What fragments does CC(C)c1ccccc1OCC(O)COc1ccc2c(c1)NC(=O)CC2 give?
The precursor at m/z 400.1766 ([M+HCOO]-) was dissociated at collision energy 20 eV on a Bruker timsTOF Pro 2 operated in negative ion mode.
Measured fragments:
strong (>30%): 354.1706 [C21H24NO4-] 162.0556 [C9H8NO2-]
medium (5-30%): 218.0814 [C12H12NO3-] 135.0809 [C9H11O-]
